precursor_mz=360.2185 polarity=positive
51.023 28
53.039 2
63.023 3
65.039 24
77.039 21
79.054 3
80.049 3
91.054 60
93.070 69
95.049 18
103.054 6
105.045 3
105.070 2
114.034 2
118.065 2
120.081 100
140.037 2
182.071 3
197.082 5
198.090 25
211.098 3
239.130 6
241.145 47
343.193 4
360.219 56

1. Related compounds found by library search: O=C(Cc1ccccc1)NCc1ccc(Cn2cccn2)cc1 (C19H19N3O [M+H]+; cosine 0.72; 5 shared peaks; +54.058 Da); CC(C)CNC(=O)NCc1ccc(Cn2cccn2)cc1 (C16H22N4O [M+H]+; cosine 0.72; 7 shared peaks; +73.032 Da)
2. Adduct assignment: [M+H]+
3. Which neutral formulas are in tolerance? C22H25N5 (+0.6 ppm), C19H34FNS2 (-1.2 ppm), C14H29N7O2S (+2.4 ppm), C13H31ClFN5O3 (+3.6 ppm), C21H29NO4 (+4.4 ppm); 16 CHNOPSFCl formulas within 5 ppm
4. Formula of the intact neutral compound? C22H25N5
5. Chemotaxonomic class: Imidazoquinolines
6. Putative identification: TLR7/8 agonist 1
7. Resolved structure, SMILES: c12nc(CCCC)n(Cc3ccc(CN)cc3)c1c1ccccc1nc2N
8. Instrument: Orbitrap ID-X, MSn scans merged into one pseudo-MS2
9. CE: NCE 20/40/45/60 merged
